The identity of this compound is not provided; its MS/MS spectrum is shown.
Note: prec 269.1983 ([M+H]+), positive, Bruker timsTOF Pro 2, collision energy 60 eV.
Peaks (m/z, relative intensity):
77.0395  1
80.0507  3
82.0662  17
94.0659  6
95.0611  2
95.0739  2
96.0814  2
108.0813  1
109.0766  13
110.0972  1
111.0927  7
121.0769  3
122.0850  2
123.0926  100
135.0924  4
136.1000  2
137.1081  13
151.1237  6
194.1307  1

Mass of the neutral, [M+H]+ basis: 269.1983 - 1.0073 = 268.1910 Da
Exam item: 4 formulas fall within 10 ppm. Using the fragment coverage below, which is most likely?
C10H25FN4O3 -0.2 ppm, 3%
C13H24N4O2 +4.1 ppm, 100%
C8H22F2N8 -9.4 ppm, 6%
C13H24N4O2 accounts for m/z 194.1307 as C10H16N3O+, something the runner-up C8H22F2N8 cannot do.
Of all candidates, C13H24N4O2 explains the product ions best (+4.1 ppm, RDBE 4).
Main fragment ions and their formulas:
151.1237 C9H15N2+, loss of C4H10N2O2
137.1081 C8H13N2+, loss of C5H12N2O2
135.0924 C8H11N2+, loss of C5H14N2O2
123.0926 C7H11N2+, loss of C6H14N2O2
111.0927 C6H11N2+, loss of C7H14N2O2
109.0766 C6H9N2+, loss of C7H16N2O2
94.0659 C6H8N+, loss of C7H17N3O2
Structural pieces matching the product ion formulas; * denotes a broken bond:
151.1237 *CCCc1c(C)nn(C)c1C
137.1081 *CCc1c(C)nn(C)c1C
135.0924 *CCc1c(C)nn(C)c1C
123.0926 *Cc1c(C)nn(C)c1C
Here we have 3-[(2R)-2-hydroxypropyl]-1-[3-(1,3,5-trimethyl-1H-pyrazol-4-yl)propyl]urea, C13H24N4O2, whose SMILES is Cc1nn(C)c(C)c1CCCNC(=O)NCC(C)O.
